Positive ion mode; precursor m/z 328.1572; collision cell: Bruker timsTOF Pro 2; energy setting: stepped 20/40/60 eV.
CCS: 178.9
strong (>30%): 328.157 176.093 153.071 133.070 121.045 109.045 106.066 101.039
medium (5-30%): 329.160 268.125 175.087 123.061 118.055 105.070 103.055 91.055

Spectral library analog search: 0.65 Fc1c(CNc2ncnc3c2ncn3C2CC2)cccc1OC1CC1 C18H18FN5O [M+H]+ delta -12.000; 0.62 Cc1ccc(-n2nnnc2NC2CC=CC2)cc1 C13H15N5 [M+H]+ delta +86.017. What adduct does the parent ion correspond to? [M+H]+. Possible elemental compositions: C17H18FN5O (+1.2 ppm), C9H22FN7O3S (+3.2 ppm), C17H21N5S (-5.6 ppm), C9H19F2N7O4 (+10.0 ppm); 36 CHNOPSFCl formulas within 10 ppm. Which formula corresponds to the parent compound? C17H18FN5O. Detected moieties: methoxy, benzene ring, aryl fluoride. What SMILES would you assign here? c1cc(C(CNc2nnnn2-c2ccc(C)cc2)OC)ccc1F.
